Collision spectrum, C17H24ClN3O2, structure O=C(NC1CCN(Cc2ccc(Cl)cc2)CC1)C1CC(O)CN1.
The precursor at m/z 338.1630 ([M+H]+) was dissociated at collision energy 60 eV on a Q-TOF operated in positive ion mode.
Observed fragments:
68.0497 71 C4H6N+
86.0603 69 C4H8NO+
89.0387 129 C7H5+
99.0001 60
125.0155 999 C7H6Cl+
CCS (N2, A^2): 184.5
